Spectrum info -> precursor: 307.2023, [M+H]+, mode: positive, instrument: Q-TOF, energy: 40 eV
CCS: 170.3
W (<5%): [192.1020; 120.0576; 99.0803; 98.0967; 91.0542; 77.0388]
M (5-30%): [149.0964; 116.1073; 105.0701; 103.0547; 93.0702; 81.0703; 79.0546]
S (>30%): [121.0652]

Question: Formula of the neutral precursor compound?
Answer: C17H26N2O3
Question: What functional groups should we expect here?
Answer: alcohol; urea; benzene ring
Question: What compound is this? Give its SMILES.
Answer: CCOc1ccccc1CCNC(=O)NC1(CO)CCCC1
